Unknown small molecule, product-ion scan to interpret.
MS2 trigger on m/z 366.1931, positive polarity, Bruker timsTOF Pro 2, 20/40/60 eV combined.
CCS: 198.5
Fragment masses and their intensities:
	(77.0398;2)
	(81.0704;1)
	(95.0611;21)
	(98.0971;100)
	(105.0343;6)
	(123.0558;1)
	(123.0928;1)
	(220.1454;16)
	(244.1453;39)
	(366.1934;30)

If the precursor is [M+H]+, then M = 366.1931 - 1.0073 = 365.1858 Da.
41 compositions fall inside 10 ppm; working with C20H23N5O2 (+1.8 ppm; RDBE 12).
Can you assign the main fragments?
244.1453 C14H18N3O+, loss of C6H6N2O
220.1454 C12H18N3O+, loss of C8H6N2O
105.0343 C7H5O+, loss of C13H19N5O
98.0971 C6H12N+, loss of C14H12N4O2
95.0611 C5H7N2+, loss of C15H17N3O2
Here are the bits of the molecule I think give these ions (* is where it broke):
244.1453 *N1CCCCCC1c1noc(-c2ccccc2)n1
220.1454 *C1CCCCCN1C(=O)Cc1cnn(C)c1
98.0971 *C1CCCCCN1*
95.0611 *Cc1cnn(C)c1
Compound: Cn1cc(CC(=O)N2CCCCCC2c2noc(-c3ccccc3)n2)cn1; Formula: C20H23N5O2
